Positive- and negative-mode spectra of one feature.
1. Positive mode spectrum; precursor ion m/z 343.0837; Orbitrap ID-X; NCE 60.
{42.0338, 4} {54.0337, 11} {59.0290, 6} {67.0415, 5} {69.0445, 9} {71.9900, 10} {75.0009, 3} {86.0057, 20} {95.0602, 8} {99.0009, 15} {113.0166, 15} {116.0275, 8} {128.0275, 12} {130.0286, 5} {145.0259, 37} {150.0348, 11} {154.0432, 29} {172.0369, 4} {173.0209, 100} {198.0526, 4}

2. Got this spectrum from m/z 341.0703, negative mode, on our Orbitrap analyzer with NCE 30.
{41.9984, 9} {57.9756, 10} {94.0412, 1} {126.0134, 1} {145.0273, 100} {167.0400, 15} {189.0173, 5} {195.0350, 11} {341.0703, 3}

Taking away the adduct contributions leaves 342.0764 from 343.0837 as [M+H]+, 342.0776 from 341.0703 as [M-H]-.
{"formula": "C14H13F3N4OS", "fragments": "from the [M+H]+ precursor, 173.0209 C8H4F3O+; 154.0432 C6H8N3S+; 145.0259 C7H4F3+; 113.0166 C4H5N2S+; 99.0009 C3H3N2S+", "smiles": "Cc1nnc(N2CC(NC(=O)c3ccccc3C(F)(F)F)C2)s1"}
